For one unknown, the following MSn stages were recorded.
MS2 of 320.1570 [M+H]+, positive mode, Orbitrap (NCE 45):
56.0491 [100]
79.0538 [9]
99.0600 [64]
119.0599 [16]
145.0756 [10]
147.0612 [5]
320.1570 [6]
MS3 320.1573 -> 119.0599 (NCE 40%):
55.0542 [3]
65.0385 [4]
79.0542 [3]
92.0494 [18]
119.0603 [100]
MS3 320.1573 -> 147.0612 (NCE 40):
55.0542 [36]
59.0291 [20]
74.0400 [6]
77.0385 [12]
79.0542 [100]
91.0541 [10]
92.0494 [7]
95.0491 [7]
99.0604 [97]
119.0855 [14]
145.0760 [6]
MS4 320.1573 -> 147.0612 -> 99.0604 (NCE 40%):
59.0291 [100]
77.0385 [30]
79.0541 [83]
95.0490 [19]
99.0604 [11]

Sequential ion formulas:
C17H20F2N3O+ -(C10H13F2NO)-> C7H7N2+
C17H20F2N3O+ -(C10H11N3)-> C7H9F2O+ -(CHFO)-> C6H8F+
{"formula": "C17H19F2N3O", "smiles": "c1nc2ccccc2n1C1CN(C(=O)C2CCC(F)(F)CC2)C1"}
